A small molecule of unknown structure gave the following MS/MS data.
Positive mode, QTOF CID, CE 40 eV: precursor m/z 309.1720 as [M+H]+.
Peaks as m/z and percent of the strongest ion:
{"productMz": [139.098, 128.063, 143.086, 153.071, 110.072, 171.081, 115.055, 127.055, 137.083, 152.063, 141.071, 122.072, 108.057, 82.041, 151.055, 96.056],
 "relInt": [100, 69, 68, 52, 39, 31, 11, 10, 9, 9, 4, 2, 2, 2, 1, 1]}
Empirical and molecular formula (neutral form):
C18H20N4O
Substructure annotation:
amide; benzene ring; pyrrolidine
SMILES:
O=C(C1CC12CCc1ccccc12)N1CCC(c2nnc[nH]2)C1
Name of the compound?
3-[1-({2',3'-dihydrospiro[cyclopropane-1,1'-inden]-3-yl}carbonyl)pyrrolidin-3-yl]-4H-1,2,4-triazole
